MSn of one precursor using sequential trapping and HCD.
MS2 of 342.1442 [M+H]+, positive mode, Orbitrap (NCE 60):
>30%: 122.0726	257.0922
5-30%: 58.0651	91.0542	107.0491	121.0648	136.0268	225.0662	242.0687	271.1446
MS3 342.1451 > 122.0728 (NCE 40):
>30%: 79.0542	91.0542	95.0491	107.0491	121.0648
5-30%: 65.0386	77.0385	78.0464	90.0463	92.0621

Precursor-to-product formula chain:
C18H20N3O4+ -(C10H10N3O3)-> C8H10O+
{"formula": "C18H19N3O4", "smiles": "CCC1NC(=O)N(c2ccc(Oc3ccc(C)c(OC)c3)nc2)C1=O", "name": "AUT1"}
